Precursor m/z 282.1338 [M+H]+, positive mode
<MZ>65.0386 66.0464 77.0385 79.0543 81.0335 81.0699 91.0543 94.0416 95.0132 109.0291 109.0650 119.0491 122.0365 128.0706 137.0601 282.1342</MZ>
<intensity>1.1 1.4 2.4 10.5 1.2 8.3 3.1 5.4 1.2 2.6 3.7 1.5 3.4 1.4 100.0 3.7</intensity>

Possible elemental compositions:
C14H19NO5 (+0.7 ppm), C12H21F2NO2S (+1.5 ppm), C15H23NS2 (-2.4 ppm), C8H20N5O4P (+4.4 ppm), C12H18F3NO3 (+9.4 ppm); 16 CHNOPSFCl formulas within 10 ppm
Neutral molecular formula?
C14H19NO5
Main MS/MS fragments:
137.0601 C8H9O2+, 81.0699 C6H9+, 79.0543 C6H7+
Candidate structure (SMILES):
CC(C)c1occc1C(=O)N1CCOC(CC(=O)O)C1
Instrument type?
Bruker timsTOF Pro 2
Which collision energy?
20/40/60 eV combined
Collision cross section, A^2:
161.4
